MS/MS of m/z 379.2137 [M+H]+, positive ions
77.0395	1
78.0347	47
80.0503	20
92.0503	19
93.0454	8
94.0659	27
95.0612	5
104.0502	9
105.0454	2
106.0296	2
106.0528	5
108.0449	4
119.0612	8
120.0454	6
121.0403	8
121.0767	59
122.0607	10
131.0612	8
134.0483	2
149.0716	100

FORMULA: C22H26N4O2
FRAGMENTS: 149.0716 C8H9N2O+, 121.0767 C7H9N2+, 78.0347 C5H4N+
SMILES: n1cccc(C(=O)N2CCC(c3c[nH]c4ccc(OC)cc34)CC2)c1N(C)C
NAME: 3-[4-(5-methoxy-1H-indol-3-yl)piperidine-1-carbonyl]-N,N-dimethylpyridin-2-amine
INSTRUMENT: Bruker timsTOF Pro 2
COLLISION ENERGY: 60 eV
CCS: 199.2
